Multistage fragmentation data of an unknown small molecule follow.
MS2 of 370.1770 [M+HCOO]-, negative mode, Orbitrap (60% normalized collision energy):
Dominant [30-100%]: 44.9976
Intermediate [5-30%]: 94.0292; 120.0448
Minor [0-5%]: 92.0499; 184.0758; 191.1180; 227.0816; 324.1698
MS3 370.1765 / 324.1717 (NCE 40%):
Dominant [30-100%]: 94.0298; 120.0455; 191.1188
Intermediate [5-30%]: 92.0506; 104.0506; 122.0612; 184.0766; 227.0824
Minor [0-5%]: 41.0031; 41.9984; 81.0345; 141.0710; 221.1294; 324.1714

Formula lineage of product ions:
C20H24N3O4-, minus CH2O2 gives C19H22N3O2-
Formula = C19H23N3O2
Smiles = O=C(NCc1ccccc1)c1ccc(=O)n(CCN2CCCC2)c1
Name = N-BENZYL-6-OXO-1-[2-(PYRROLIDIN-1-YL)ETHYL]-1,6-DIHYDROPYRIDINE-3-CARBOXAMIDE
